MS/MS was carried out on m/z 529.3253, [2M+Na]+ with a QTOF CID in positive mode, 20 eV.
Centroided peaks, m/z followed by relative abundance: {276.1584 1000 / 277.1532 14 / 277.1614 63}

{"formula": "C14H23NO3"}
